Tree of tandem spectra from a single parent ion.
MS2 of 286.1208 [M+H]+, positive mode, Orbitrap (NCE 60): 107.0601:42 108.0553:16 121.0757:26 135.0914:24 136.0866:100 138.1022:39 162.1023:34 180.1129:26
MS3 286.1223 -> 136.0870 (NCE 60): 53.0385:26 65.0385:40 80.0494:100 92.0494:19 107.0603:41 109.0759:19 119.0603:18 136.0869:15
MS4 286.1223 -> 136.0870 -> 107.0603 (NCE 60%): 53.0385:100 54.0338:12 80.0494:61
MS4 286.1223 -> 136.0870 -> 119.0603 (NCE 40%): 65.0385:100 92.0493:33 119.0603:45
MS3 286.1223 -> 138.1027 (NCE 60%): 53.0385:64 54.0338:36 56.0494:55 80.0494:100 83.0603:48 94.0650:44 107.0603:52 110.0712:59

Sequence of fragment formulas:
C12H20N3O3S+ -(C5H10O3S)-> C7H10N3+ -(CH3N)-> C6H7N2+
C12H20N3O3S+ -(C5H10O3S)-> C7H10N3+ -(H3N)-> C7H7N2+
C12H20N3O3S+ -(C5H8O3S)-> C7H12N3+
Q: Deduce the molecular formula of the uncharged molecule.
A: C12H19N3O3S
Q: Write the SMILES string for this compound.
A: CC(C)S(=O)(=O)CC(=O)Nc1c2c(nn1C)CCC2
